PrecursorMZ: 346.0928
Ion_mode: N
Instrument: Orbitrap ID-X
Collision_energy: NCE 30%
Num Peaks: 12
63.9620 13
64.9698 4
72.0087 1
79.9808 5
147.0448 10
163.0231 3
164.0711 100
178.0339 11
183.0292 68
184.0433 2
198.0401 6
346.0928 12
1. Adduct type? [M-H]-
2. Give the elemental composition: C15H19F2NO4S
3. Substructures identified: carboxylic acid, sulfonamide, benzene ring
4. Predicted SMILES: O=C(O)C(Cc1ccccc1)NS(=O)(=O)CC1CCCC1(F)F
